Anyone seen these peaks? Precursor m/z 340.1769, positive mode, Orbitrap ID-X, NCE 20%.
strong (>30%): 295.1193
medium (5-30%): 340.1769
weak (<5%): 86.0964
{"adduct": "[M+H]+", "candidate_formulas": "C18H21N5O2 (+0.3 ppm), C10H23ClFN9O (-0.6 ppm), C13H24F3N5S (-2.4 ppm); 17 CHNOPSFCl formulas within 5 ppm", "formula": "C18H21N5O2", "neutral_losses": "C2H7N (dimethylamine or ethylamine) to 295.1193", "class": "Pyrazolopyrimidines / Pyrazolo1,5-apyrimidines", "groups": "tertiary amine, benzene ring, pyrazole, pyrimidine", "smiles": "CN(C)CCCNc1ccn2ncc(-c3ccc4c(c3)OCO4)c2n1", "name": "RET-IN-3"}
